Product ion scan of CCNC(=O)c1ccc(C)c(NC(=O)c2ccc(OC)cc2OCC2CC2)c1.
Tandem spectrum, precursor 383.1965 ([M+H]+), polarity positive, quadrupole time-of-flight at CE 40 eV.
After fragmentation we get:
95.050 3 C6H7O+
106.066 8 C7H8N+
108.081 41 C7H10N+
120.081 3 C8H10N+
134.061 62 C8H8NO+
151.040 100 C8H7O3+
163.040 4 C9H7O3+
179.119 47 C10H15N2O+
191.119 3
205.091 4
284.093 12 C16H14NO4+
CCS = 200.0
